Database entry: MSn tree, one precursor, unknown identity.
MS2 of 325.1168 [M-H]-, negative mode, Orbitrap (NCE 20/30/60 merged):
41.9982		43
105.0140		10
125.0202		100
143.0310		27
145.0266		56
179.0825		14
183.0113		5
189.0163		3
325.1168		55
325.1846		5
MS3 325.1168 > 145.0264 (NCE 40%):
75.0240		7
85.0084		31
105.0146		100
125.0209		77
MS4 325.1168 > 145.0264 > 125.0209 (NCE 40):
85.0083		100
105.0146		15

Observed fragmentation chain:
C16H16F3N2O2- -(C9H12N2O2)-> C7H4F3- -(FH)-> C7H3F2-
Formula: C16H17F3N2O2
Smiles: O=C1CCC(NC(=O)c2cccc(C(F)F)c2F)C2(CCC2)N1
